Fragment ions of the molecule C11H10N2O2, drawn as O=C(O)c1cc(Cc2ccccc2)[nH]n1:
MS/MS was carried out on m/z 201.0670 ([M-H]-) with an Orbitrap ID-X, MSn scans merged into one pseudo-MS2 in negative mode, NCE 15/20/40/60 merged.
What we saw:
mz|height
157.0768|100
116.0504|41
65.0142|18
201.0668|7
40.0189|4
156.0690|3
